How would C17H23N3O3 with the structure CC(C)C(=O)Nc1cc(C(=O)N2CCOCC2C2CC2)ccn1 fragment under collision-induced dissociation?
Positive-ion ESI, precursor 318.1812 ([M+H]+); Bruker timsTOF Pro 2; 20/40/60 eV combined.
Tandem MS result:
94.053 <6> = C5H6N2+ | 95.060 <3> = C5H7N2+ | 108.069 <4> = C6H8N2+ | 121.040 <3> = C6H5N2O+ | 136.088 <8> = C7H10N3+ | 147.056 <5> = C8H7N2O+ | 163.087 <2> = C9H11N2O+ | 164.083 <28> = C8H10N3O+ | 165.079 <3> | 191.082 <17> = C10H11N2O2+ | 209.093 <3> | 216.114 <6> = C12H14N3O+ | 234.124 <26> = C12H16N3O2+ | 235.120 <5> | 248.140 <22> = C13H18N3O2+ | 300.171 <4> = C17H22N3O2+ | 318.181 <100> = C17H24N3O3+
